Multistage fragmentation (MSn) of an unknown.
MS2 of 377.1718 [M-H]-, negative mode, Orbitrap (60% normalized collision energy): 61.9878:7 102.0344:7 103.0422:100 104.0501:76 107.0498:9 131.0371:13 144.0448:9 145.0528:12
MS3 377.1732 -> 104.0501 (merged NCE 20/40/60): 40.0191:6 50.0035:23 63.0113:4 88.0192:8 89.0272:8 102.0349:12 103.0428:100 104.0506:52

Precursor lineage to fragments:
C20H21N6O2- -(C13H15N5O2)-> C7H6N-
1. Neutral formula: C20H22N6O2
2. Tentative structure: O=C(CN1CCC(OCc2ccccc2)C1)Nc1cccc(-c2nn[nH]n2)c1
